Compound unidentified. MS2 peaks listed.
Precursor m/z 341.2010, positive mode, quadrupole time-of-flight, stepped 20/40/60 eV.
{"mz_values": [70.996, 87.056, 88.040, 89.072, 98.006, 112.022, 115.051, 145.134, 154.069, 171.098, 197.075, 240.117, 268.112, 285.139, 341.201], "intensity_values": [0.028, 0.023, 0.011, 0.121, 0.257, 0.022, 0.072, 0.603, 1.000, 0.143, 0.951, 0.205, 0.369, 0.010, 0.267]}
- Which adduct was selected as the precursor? [M+H]+
- Provide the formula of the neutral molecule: C16H28N4O2S
- Which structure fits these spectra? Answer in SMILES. CC(NC(=O)NCc1csc(C(C)(C)C)n1)C(=O)NC(C)(C)C
